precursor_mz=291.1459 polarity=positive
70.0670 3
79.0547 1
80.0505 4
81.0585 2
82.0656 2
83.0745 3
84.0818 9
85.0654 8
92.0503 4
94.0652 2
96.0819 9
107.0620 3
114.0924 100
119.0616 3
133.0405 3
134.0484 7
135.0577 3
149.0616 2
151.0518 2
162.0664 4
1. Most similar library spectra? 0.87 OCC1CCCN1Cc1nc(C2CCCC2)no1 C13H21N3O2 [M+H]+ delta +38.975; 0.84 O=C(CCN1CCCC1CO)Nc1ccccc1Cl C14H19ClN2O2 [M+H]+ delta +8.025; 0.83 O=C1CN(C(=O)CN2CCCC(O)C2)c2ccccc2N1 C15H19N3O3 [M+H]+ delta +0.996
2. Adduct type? [M+H]+
3. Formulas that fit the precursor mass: C14H18N4O3 (+2.5 ppm), C12H23N2O4P (-3.2 ppm), C12H20F2N4S (+3.3 ppm); 19 CHNOPSFCl formulas within 10 ppm
4. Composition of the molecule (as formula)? C14H18N4O3
5. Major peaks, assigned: 134.0484 C7H6N2O+, 114.0924 C6H12NO+, 96.0819 C6H10N+, 85.0654 C5H9O+, 84.0818 C5H10N+
6. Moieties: amide; alcohol; tertiary amine; benzene ring; pyrrolidine; imidazole
7. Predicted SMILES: O=C(CN1CCCC1CO)Nc1ccc2[nH]c(=O)[nH]c2c1
8. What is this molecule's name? 2-[(2R)-2-(hydroxymethyl)pyrrolidin-1-yl]-N-(2-oxo-2,3-dihydro-1H-1,3-benzodiazol-5-yl)acetamide
9. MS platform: Bruker timsTOF Pro 2
10. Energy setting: 60 eV
11. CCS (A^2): 176.2
